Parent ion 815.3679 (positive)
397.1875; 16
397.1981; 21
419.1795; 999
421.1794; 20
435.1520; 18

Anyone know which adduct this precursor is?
[2M+Na]+
Mass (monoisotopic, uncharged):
396.1910
What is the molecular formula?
C20H24N6O3
Instrument:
Bruker timsTOF Pro 2
Collision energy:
40 eV
CCS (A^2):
267.5
